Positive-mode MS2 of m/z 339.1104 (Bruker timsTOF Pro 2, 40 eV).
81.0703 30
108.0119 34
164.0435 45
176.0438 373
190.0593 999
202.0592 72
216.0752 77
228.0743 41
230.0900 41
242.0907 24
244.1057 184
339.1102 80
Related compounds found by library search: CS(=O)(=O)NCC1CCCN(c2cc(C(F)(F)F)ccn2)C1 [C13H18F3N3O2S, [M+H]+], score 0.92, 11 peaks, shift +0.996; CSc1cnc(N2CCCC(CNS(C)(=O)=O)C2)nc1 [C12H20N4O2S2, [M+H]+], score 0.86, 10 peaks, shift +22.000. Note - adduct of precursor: [M+H]+. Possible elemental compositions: C12H17F3N4O2S (+2.0 ppm), C14H23FO4S2 (+2.8 ppm), C17H14N4O4 (+4.8 ppm), C11H15N8O3P (+7.8 ppm), C16H20Cl2N4 (-10.0 ppm); 84 CHNOPSFCl formulas within 10 ppm. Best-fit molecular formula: C12H17F3N4O2S. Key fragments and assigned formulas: 244.1057 C11H13F3N3+, 190.0593 C7H7F3N3+, 176.0438 C6H5F3N3+. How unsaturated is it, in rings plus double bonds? 5. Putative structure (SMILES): CS(=O)(=O)NCC1CCCN(c2nccc(C(F)(F)F)n2)C1.
